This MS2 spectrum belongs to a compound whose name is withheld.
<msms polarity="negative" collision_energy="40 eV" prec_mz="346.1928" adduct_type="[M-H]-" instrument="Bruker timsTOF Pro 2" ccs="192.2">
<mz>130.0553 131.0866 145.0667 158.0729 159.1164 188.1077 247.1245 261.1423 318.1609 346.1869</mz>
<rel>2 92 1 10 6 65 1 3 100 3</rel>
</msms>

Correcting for [M-H]-, the parent compound comes out at 346.1928 + 1.0073 = 347.2001 Da.
formula_candidates=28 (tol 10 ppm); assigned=C22H25N3O; error=+0.9 ppm; rdbe=12
Main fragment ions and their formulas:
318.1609 C20H20N3O-, loss of ethylene (C2H4)
188.1077 C12H14NO-, loss of C10H10N2
159.1164 C12H15-, loss of C10H9N3O
158.0729 C9H8N3-, loss of C13H16O
131.0866 C10H11-, loss of C12H13N3O
The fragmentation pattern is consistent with Cc1cc(C)cc(C2(C(=O)N(C)Cc3nc4ccccc4[nH]3)CCC2)c1, formula C22H25N3O.
